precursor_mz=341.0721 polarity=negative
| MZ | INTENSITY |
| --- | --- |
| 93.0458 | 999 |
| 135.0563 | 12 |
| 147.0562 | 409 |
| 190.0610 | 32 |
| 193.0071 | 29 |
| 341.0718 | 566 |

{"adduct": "[M-H]-", "candidate_formulas": "C16H14N4O3S (+2.1 ppm), C10H16F2N4O5S (-4.6 ppm), C13H20F2O4S2 (+6.6 ppm); 105 CHNOPSFCl formulas within 10 ppm", "formula": "C16H14N4O3S", "fragments": "190.0610 C9H8N3O2-, 147.0562 C8H7N2O-, 93.0458 C5H5N2-", "smiles": "O=C(CCNC(=O)c1csc(-c2ccoc2)n1)Nc1ccncc1", "instrument": "Bruker timsTOF Pro 2", "collision_energy": "stepped 20/40/60 eV", "ccs": "178.8"}
